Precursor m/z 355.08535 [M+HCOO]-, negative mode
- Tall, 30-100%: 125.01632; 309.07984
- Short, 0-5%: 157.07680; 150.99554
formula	C18H15ClN2O
groups	amide; benzene ring; pyridine; aryl chloride
smiles	c1cc(CC(=O)Nc2cccc3nc(C)ccc23)ccc1Cl
instrument	Orbitrap ID-X, MSn scans merged into one pseudo-MS2
collision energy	stepped or merged NCE 15/20/40/60
